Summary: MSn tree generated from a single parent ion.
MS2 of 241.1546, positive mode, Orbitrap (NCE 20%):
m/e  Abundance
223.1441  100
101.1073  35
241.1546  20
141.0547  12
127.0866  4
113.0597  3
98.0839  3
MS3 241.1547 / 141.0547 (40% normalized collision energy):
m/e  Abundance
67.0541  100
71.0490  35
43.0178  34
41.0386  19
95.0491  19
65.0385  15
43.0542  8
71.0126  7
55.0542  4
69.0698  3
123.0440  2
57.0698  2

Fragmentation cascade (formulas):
C12H21N2O3+, minus C5H12N2 gives C7H9O3+
1. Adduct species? [M+H]+
2. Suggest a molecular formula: C12H20N2O3
3. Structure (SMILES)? CN1CCN(C(=O)C2C(C(=O)O)C2(C)C)CC1
